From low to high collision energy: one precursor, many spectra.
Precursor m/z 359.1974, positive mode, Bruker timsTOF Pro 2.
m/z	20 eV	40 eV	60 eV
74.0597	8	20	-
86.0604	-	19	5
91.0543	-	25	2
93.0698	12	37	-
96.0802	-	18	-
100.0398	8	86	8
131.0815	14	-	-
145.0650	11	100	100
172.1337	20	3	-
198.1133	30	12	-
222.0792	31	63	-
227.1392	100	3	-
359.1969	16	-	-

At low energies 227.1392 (C11H19N2O3+) dominates the spectrum; 145.0650 (C10H9O+) does so at high energies.
1. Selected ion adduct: [M+H]+
2. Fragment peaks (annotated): 227.1392 C11H19N2O3+; 222.0792 C14H10N2O+; 198.1133 C10H16NO3+; 172.1337 C9H18NO2+; 145.0650 C10H9O+; 131.0815 C5H11N2O2+; 100.0398 C4H6NO2+; 96.0802 C6H10N+
3. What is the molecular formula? C20H26N2O4
4. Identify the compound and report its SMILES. C1CC2(CCOCC2)OCCN1C(=O)NCc1c(C)oc2ccccc12
